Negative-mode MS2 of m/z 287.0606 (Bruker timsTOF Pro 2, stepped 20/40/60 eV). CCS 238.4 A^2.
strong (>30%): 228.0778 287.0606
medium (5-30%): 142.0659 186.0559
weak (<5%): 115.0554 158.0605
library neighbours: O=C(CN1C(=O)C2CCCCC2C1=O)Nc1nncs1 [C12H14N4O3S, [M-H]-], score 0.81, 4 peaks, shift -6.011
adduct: [M-H]-
formula: C13H12N4O2S
fragments: 186.0559 C11H8NO2-, 142.0659 C10H8N-
smiles: O=C(CN1CCc2ccccc2C1=O)Nc1nncs1
name: 2-(1-oxo-1,2,3,4-tetrahydroisoquinolin-2-yl)-N-(1,3,4-thiadiazol-2-yl)acetamide
